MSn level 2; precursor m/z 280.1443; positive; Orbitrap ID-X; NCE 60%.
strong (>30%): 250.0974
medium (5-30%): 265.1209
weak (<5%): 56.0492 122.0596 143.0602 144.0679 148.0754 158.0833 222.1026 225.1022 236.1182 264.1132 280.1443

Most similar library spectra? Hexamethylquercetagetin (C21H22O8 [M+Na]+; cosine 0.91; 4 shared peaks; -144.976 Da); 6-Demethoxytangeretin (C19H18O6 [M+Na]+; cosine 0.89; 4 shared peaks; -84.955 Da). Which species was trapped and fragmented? [M+H]+. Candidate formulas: C17H17N3O (-0.5 ppm), C7H15F2N9O (+0.9 ppm), C9H21N5O3S (+1.8 ppm), C12H17F4N3 (+4.2 ppm), C14H18FN3O2 (-4.6 ppm); 7 CHNOPSFCl formulas within 5 ppm. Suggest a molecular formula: C17H17N3O. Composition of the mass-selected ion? C17H18N3O+. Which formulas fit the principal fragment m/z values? 265.1209 C16H15N3O+, 250.0974 C15H12N3O+, 222.1026 C14H12N3+. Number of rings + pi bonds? 11. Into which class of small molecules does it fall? Organonitrogen compounds / Amines. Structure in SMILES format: COc1ccc(N(C)c2nc(C)nc3ccccc23)cc1. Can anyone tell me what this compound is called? Verubulin.
